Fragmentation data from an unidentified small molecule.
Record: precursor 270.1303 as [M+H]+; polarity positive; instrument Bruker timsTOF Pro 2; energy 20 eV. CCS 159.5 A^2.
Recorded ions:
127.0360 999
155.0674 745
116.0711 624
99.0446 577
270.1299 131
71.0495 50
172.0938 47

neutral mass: 269.1227
precursor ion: C14H18F2NO2+
fragments: 155.0674 C9H9F2+; 127.0360 C7H5F2+; 116.0711 C5H10NO2+; 99.0446 C5H7O2+; 71.0495 C4H7O+
formula: C14H17F2NO2
rdbe: 6
groups: amide, benzene ring, aryl fluoride
smiles: CCC(NC(=O)C1CCOC1)c1cc(F)ccc1F
